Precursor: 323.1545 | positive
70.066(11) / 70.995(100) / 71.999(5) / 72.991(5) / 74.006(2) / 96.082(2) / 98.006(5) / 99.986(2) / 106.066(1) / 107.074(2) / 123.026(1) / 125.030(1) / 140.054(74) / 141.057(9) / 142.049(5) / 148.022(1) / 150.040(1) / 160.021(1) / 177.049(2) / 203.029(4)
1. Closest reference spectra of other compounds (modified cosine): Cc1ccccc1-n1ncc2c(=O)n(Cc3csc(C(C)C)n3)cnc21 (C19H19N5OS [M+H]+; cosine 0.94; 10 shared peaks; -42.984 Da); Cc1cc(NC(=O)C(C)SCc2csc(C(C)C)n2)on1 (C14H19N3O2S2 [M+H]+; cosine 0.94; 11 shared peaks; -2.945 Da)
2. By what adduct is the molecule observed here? [M+H]+
3. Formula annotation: C15H22N4O2S
4. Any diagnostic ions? 70.066 = pyrrolinium (proline/pyrrolidine immonium)
5. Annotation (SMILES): COC1CC(c2nc(C)no2)N(Cc2csc(C(C)C)n2)C1
6. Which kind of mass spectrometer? Bruker timsTOF Pro 2
7. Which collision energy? 60 eV
8. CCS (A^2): 173.6
